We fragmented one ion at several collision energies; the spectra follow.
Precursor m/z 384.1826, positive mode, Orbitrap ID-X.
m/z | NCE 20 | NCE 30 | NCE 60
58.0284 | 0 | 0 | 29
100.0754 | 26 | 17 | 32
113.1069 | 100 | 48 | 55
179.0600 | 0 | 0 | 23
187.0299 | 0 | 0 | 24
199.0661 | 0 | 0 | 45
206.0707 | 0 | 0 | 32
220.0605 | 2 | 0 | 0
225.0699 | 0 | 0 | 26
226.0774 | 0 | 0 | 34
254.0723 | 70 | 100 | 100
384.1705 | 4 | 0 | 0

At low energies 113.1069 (C6H13N2+) dominates the spectrum; 254.0723 (C14H9FN3O+) does so at high energies.
1. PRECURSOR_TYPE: [M+H]+
2. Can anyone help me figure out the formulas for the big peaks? 254.0723 C14H9FN3O+; 226.0774 C13H9FN3+; 206.0707 C13H8N3+; 187.0299 C10H4FN2O+; 113.1069 C6H13N2+; 100.0754 C5H10NO+; 58.0284 C2H4NO+
3. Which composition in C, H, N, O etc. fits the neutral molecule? C20H22FN5O2
4. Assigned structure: CNC(=O)CCCN(C)C(=O)c1cnn(-c2ccccc2F)c1-n1cccc1
